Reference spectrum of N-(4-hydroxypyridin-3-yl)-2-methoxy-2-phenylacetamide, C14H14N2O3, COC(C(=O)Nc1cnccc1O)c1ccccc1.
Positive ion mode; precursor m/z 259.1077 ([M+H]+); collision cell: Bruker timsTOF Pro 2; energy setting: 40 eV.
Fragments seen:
77.038 [12] [C6H5+] / 78.034 [4] [C5H4N+] / 82.030 [7] / 91.055 [17] [C7H7+] / 93.070 [4] [C7H9+]
105.034 [3] [C7H5O+] / 121.040 [64] [C6H5N2O+] / 121.065 [43] [C8H9O+] / 133.040 [8] [C7H5N2O+] / 144.081 [5]
171.093 [15] / 183.068 [5] / 184.077 [5] / 197.072 [10] [C12H9N2O+] / 198.079 [24] [C12H10N2O+]
199.087 [100] [C12H11N2O+]
Ion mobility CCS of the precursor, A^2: 161.2
